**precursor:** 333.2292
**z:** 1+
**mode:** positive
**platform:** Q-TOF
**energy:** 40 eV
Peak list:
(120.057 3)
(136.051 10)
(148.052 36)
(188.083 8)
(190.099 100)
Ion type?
[M+H]+
Predicted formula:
C18H28N4O2
In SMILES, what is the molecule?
CC(C)(C)C1CN(C(=O)Nc2cccnc2N2CCCC2)CCO1
